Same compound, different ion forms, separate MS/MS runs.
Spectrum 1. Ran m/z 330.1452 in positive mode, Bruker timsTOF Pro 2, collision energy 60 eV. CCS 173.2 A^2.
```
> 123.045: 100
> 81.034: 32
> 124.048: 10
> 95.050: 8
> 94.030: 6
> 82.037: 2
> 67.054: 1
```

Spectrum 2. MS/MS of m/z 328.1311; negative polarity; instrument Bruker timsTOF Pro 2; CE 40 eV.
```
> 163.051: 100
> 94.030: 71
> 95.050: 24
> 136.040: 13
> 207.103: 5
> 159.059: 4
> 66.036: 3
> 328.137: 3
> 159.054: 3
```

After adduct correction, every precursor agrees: 329.1379 from 330.1452 as [M+H]+, 329.1384 from 328.1311 as [M-H]-.
Formula	C17H19N3O4
Fragments	from the [M+H]+ precursor, 123.045 C7H7O2+, 95.050 C6H7O+, 94.030 C5H4NO+, 81.034 C5H5O+
Smiles	Cc1cc(C(=O)N2CCN(C(=O)c3ncccc3O)CC2)c(C)o1
